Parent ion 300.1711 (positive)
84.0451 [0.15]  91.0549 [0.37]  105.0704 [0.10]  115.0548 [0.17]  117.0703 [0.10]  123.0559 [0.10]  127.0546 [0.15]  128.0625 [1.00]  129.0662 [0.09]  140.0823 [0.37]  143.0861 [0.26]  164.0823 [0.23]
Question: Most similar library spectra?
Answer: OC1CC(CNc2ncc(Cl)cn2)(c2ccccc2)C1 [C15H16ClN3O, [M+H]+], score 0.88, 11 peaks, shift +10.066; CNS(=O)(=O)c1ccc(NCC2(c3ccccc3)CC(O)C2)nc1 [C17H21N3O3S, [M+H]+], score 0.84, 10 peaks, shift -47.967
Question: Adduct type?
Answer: [M+H]+
Question: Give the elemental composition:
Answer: C17H21N3O2
Question: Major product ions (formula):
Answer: 164.0823 C8H10N3O+, 143.0861 C11H11+, 140.0823 C6H10N3O+, 128.0625 C10H8+, 91.0549 C7H7+
Question: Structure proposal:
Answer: COc1cc(C)nc(NCC2(c3ccccc3)CC(O)C2)n1
Question: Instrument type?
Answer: Bruker timsTOF Pro 2
Question: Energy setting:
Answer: 40 eV
Question: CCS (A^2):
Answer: 169.6
